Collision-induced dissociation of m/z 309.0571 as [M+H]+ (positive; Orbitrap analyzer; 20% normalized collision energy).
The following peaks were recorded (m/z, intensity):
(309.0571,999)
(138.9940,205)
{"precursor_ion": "C13H14ClN4OS+", "formula": "C13H13ClN4OS", "rdbe": "9", "groups": "amide; thioether; benzene ring; aryl chloride", "smiles": "CSc1nnc2n1CCCN2C(=O)c1ccc(Cl)cc1"}
